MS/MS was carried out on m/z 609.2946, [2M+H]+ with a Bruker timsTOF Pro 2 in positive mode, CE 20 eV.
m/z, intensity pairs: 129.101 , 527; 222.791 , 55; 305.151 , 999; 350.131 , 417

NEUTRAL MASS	304.1423
FORMULA	C16H20N2O4
FRAGMENTS	305.151 C16H21N2O4+; 129.101 C6H13N2O+
GROUPS	amide, lactam, benzene ring
SMILES	O=C(CCc1ccc2c(c1)OCO2)NC1CCCCNC1=O
